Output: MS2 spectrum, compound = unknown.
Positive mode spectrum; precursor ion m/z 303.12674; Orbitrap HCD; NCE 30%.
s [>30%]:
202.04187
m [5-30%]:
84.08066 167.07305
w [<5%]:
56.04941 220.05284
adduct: [M+H]+
formula: C17H19ClN2O
smiles: Clc1ccc(C(OC2CCNCC2)c2ccccn2)cc1
